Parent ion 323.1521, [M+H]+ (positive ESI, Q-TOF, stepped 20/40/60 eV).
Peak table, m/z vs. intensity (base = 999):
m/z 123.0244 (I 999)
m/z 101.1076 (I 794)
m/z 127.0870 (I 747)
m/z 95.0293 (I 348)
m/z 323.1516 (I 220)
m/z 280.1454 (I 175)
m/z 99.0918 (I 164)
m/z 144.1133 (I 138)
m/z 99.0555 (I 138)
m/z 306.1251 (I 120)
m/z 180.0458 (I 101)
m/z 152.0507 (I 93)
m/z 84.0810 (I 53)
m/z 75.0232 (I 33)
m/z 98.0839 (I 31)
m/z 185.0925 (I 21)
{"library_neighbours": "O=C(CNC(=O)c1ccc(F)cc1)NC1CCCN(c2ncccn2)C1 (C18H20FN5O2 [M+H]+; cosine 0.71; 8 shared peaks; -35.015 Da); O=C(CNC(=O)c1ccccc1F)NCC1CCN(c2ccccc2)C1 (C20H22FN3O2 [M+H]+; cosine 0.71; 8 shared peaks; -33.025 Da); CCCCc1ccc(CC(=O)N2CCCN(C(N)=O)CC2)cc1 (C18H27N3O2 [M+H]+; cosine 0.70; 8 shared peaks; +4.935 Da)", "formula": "C15H19FN4O3", "groups": "amide, urea, benzene ring, aryl fluoride", "smiles": "NC(=O)N1CCCN(C(=O)CNC(=O)c2cccc(F)c2)CC1"}
